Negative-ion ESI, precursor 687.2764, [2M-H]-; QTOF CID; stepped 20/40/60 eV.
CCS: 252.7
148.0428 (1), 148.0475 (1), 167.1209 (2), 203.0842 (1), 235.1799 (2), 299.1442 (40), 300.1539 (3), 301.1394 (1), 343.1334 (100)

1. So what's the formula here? C15H24N2O5S
2. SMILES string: CC1CN(S(=O)(=O)C2CN(C(=O)C3CCCC3)C2)CC1C(=O)O
